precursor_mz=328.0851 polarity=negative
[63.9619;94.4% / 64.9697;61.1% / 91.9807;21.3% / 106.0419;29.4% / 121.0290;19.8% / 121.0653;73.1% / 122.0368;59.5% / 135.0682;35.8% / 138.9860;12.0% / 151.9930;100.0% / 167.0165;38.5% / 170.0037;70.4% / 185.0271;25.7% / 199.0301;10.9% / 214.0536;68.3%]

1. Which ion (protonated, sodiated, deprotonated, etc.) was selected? [M-H]-
2. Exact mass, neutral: 329.0933
3. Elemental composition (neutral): C14H19NO6S
4. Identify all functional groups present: carboxylic acid; methoxy; sulfonamide; benzene ring
5. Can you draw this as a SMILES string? C(C(=O)O)c1cc(OC)ccc1S(=O)(=O)N(C)C1CCOC1
6. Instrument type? Orbitrap ID-X
7. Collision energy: NCE 60
